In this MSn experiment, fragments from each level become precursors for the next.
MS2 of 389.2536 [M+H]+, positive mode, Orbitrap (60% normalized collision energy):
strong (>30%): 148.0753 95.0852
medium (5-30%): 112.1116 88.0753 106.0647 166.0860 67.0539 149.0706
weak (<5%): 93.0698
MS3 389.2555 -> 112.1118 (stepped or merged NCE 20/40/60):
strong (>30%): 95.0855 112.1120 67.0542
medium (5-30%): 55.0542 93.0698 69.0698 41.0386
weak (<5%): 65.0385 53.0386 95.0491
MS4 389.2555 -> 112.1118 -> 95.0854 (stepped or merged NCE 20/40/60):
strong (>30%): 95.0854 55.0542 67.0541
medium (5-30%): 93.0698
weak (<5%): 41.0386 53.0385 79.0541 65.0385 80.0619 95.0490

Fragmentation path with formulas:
C21H33N4O3+ -(C14H19N3O3)-> C7H14N+ -(H3N)-> C7H11+
FORMULA	C21H32N4O3
SMILES	CC(=O)Nc1cccc(CNC(=O)NCC2(N3CCOCC3)CCCCC2)c1
NAME	N-(3-{[({[1-(morpholin-4-yl)cyclohexyl]methyl}carbamoyl)amino]methyl}phenyl)acetamide
